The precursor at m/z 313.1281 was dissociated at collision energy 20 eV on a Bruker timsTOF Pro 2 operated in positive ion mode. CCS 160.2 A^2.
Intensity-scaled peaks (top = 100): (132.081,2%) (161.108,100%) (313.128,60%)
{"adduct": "[M+H]+", "formula": "C14H15F3N4O", "smiles": "C1CCC(c2cccnc2)N1Cc1nc(CC(F)(F)F)no1"}
